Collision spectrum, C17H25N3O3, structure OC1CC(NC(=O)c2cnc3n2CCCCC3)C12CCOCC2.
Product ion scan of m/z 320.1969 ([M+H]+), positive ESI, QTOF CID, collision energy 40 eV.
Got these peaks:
MAJOR [above 30% of base peak]: 163.087 [C9H11N2O+] / 206.129 [C11H16N3O+] / 320.198 [C17H26N3O3+]
MODERATE [5-30%]: 137.108 [C8H13N2+] / 180.114 [C9H14N3O+] / 276.171 [C15H22N3O2+]
Ion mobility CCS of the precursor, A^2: 183.6
